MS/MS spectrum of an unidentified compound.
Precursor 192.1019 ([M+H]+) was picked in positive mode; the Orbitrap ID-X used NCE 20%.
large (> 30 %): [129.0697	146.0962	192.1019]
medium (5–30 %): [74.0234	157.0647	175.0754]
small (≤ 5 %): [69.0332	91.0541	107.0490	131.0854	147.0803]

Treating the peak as [M+H]+ leaves a neutral of 192.1019 - 1.0073 = 191.0946 Da.
With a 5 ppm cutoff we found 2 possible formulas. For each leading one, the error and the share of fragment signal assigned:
C11H13NO2 0.0 ppm, 88%
C6H14ClN5 +4.5 ppm, 0%
The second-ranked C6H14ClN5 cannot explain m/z 146.0962, whereas C11H13NO2 assigns it as C10H12N+.
Looks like C11H13NO2 is the answer: fragments fit, 0.0 ppm, RDBE 6.
Fragment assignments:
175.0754 C11H11O2+, loss of ammonia (H3N)
157.0647 C11H9O+, loss of H5NO
146.0962 C10H12N+, loss of formic acid (or H2O + CO) (CH2O2)
131.0854 C10H11+, loss of CH3NO2
129.0697 C10H9+, loss of CH5NO2
74.0234 C2H4NO2+, loss of C9H10
Annotation: O=C(O)C1CCC(c2ccccc2)N1, C11H13NO2
